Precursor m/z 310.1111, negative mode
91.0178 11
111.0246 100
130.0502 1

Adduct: [M-H]-
Neutral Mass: 311.1169
Formula: C15H18FNO5
Precursor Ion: C15H17FNO5-
Fragments: 91.0178 C6H3O-
Smiles: O=C(O)C1COCCN1C(=O)CCCOc1ccc(F)cc1
Instrument: Bruker timsTOF Pro 2
Collision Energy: 60 eV
Ccs: 172.3
